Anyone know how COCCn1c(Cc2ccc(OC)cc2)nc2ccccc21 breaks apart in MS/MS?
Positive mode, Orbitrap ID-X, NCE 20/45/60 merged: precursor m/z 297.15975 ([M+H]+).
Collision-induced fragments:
> 30 %: 297.15973
5–30 %: 239.11780, 189.10209, 159.09148, 145.07580, 131.06014, 121.06453, 59.04894
≤ 5 %: 157.07584, 118.06488
